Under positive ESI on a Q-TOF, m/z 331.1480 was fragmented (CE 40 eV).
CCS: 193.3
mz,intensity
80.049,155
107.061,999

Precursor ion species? [M+NH4]+. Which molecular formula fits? C13H14F3N5O. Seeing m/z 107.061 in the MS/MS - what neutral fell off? C7H11F3N4O. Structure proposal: COC1CN(c2cc(C(F)(F)F)ccn2)CC1c1c[nH]nn1.
